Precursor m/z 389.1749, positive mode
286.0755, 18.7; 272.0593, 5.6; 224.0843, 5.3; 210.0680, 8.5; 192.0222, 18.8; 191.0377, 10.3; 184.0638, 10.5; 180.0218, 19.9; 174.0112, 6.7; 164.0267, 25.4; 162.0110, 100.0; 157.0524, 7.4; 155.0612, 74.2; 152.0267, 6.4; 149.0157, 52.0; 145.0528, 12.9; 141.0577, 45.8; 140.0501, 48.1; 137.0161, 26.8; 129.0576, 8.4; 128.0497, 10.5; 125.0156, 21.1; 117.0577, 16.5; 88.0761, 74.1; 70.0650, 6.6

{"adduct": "[M+H]+", "candidate_formulas": "C20H25ClN4O2 (+2.6 ppm), C20H30F2OS2 (-7.7 ppm), C13H21F5N6O2 (+7.8 ppm), C18H24ClF3N4 (+8.9 ppm); 105 CHNOPSFCl formulas within 10 ppm", "formula": "C20H25ClN4O2", "fragments": "180.0218 C9H7ClNO+, 164.0267 C9H7ClN+, 162.0110 C9H5ClN+, 149.0157 C9H6Cl+, 141.0577 C10H7N+, 137.0161 C8H6Cl+, 125.0156 C7H6Cl+, 88.0761 C4H10NO+", "groups": "tertiary amine; nitrile; benzene ring; morpholine; aryl chloride", "smiles": "c1(C#N)nc(C(C)(C)C)oc1NCC(c1ccccc1Cl)N1CCOCC1", "instrument": "Bruker timsTOF Pro 2", "collision_energy": "60 eV", "ccs": "194.7"}
